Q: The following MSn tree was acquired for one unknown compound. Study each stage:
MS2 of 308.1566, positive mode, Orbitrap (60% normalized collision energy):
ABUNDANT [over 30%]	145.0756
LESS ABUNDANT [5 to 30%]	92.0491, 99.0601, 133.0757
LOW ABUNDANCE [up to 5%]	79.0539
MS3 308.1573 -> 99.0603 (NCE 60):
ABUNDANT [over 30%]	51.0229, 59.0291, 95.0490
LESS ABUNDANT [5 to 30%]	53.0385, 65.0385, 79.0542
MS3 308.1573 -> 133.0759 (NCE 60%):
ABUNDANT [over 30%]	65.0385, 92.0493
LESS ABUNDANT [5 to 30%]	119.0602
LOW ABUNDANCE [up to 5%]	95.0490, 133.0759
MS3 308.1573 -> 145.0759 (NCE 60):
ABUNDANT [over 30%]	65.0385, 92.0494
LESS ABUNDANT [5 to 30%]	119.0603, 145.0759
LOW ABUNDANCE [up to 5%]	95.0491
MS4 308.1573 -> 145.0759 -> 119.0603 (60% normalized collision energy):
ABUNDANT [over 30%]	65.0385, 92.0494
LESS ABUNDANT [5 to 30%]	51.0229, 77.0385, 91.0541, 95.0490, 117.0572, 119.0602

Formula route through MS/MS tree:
C16H20F2N3O+ -(C10H12FN3O)-> C6H8F+
C16H20F2N3O+ -(C8H11F2NO)-> C8H9N2+
C16H20F2N3O+ -(C7H11F2NO)-> C9H9N2+ -(C2H2)-> C7H7N2+
- How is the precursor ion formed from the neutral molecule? [M+H]+
- Give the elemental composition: C16H19F2N3O
- SMILES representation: c12ccccc1nc(CCNC(=O)C1CCCC(F)(F)C1)[nH]2
